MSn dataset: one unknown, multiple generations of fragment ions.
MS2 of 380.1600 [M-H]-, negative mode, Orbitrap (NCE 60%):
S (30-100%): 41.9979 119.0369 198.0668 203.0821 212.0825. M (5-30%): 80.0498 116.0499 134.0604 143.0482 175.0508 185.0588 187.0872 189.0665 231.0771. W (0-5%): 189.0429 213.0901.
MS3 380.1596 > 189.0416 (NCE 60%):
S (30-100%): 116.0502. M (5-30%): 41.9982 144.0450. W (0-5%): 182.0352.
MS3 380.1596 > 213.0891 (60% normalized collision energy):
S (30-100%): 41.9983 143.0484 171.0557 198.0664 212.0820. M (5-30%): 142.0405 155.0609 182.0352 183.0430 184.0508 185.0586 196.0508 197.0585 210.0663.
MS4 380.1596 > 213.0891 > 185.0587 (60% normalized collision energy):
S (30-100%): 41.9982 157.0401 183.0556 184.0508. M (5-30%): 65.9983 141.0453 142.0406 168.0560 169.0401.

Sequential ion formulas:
C21H22N3O4- -(C11H15N2O)-> C10H7NO3-
Q: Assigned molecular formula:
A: C21H23N3O4
Q: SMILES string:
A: COC(=O)C(Cc1ccccc1)NC(=O)c1cc(C(C)C)nc2onc(C)c12
Q: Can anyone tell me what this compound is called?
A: EiM08-20111
